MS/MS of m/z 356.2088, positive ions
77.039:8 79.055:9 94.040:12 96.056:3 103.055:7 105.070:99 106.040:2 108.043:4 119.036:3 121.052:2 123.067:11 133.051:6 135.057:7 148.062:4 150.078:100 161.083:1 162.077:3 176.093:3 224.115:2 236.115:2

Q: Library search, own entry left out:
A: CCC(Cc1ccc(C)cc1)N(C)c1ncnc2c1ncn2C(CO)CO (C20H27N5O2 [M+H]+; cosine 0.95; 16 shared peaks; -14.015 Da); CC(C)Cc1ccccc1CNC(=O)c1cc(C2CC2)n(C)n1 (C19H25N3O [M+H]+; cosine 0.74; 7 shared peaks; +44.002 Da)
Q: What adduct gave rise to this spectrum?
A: [M+H]+
Q: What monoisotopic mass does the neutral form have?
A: 355.2008
Q: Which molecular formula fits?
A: C19H25N5O2
Q: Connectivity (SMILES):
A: Cc1ccc(CC(C)N(C)c2ncnc3c2ncn3C(CO)CO)cc1
Q: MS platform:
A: Bruker timsTOF Pro 2
Q: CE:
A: 60 eV
Q: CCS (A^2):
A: 181.5
